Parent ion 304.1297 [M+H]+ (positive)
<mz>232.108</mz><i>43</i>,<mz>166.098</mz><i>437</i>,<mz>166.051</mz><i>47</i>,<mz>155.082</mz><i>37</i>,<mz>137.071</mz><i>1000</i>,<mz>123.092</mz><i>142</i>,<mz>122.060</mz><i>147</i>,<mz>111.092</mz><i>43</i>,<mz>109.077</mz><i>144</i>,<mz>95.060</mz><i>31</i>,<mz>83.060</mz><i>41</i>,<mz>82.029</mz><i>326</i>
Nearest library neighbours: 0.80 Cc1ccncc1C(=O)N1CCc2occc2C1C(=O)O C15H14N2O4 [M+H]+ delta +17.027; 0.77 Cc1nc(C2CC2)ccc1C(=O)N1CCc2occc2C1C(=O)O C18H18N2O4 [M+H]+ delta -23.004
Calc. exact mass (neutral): 303.1219
Which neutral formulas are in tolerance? C9H23Cl2N5O2 (-1.5 ppm), C15H17N3O4 (+1.7 ppm), C14H20F2NO2P (+8.1 ppm), C8H22FN5O2S2 (+8.3 ppm); 37 CHNOPSFCl formulas within 10 ppm
What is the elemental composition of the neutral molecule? C15H17N3O4
Hydrogen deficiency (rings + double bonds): 9
What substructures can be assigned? carboxylic acid, amide, furan, pyrazole
Elucidated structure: c1c(C(=O)N2CCc3occc3C2C(=O)O)c(CC)nn1C
Instrument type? Bruker timsTOF Pro 2
Energy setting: 40 eV
Collision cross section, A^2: 172.2
